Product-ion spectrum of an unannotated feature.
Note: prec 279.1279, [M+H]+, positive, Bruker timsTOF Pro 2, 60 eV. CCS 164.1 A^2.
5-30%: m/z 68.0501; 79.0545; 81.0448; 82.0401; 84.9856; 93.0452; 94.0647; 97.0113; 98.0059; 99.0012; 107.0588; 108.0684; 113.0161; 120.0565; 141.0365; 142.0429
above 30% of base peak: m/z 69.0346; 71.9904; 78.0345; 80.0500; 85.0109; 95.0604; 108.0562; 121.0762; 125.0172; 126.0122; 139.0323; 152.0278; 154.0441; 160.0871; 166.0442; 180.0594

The [M+H]+ assignment implies a neutral mass of 279.1279 - 1.0073 = 278.1206 Da.
Against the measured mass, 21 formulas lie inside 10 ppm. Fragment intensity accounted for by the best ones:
C13H18N4OS +1.8 ppm, 98%
C11H23N2O2PS -4.2 ppm, 95%
C10H16F2N4O3 +5.7 ppm, 91%
Record: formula C13H18N4OS; mass accuracy +1.8 ppm; RDBE 7; chosen by fragment support.
With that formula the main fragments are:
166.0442 C7H8N3S+, loss of C6H11NO
154.0441 C6H8N3S+, loss of C7H11NO
125.0172 C5H5N2S+, loss of C8H14N2O
108.0562 C5H6N3+, loss of C8H13NOS
78.0345 C5H4N+, loss of C8H15N3OS
Answer: 2-[(4,5-dicyclopropyl-4H-1,2,4-triazol-3-yl)sulfanyl]-N-(prop-2-en-1-yl)acetamide; C13H18N4OS; C=CCNC(=O)CSc1nnc(C2CC2)n1C1CC1
